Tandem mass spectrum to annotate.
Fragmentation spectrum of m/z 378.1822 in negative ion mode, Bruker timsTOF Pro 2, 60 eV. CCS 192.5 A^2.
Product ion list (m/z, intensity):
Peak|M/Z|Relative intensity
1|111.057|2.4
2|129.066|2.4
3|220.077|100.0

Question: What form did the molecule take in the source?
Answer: [M-H]-
Question: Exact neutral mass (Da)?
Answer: 379.1896
Question: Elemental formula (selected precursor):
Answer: C22H24N3O3-
Question: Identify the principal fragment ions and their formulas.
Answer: 220.077 C15H10NO-
Question: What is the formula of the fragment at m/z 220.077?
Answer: C15H10NO-
Question: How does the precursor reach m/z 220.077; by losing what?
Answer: C7H14N2O2
Question: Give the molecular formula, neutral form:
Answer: C22H25N3O3
Question: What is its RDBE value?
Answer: 12
Question: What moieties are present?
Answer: amide; alcohol; methoxy; secondary amine; benzene ring; indole; pyrrolidine
Question: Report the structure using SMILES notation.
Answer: C1NC(C(=O)NCC(c2ccc(OC)cc2)c2c[nH]c3ccccc23)CC1O
